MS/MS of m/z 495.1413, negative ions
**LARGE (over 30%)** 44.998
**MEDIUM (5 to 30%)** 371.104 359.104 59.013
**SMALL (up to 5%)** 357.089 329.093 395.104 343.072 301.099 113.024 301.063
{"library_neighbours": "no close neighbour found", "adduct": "[M+HCOO]-", "neutral_mass": "450.1445", "formula": "C23H27ClO7", "fragments": "371.104 C21H20ClO4-, 359.104 C20H20ClO4-, 357.089 C20H18ClO4-, 329.093 C19H18ClO3-, 59.013 C2H3O2-", "class": "Organooxygen compounds / Carbohydrates and carbohydrate conjugates", "name": "Empagliflozin", "smiles": "OCC1OC(c2ccc(Cl)c(Cc3ccc(OC4CCOC4)cc3)c2)C(O)C(O)C1O", "instrument": "Orbitrap ID-X", "collision_energy": "30% (normalized)"}
